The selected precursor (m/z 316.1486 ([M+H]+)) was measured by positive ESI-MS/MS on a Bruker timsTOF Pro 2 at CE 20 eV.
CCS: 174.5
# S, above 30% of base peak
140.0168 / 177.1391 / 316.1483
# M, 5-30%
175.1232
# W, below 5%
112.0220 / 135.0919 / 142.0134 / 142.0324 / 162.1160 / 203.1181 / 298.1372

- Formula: C17H21N3OS
- Proposed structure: Cc1nc(CC(=O)N2CC(C)CN(C)c3ccccc32)cs1
